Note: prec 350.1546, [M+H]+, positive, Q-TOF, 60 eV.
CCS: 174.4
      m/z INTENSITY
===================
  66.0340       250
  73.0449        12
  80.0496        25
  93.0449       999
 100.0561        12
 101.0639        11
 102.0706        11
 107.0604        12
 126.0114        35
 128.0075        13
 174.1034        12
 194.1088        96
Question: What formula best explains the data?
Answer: C17H21ClFN5
Question: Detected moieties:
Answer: tertiary amine; pyridine; pyrrolidine; pyrimidine; aryl chloride
Question: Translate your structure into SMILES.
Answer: CN(Cc1ccc(Cl)cn1)CC1CC(F)CN1Cc1cncnc1
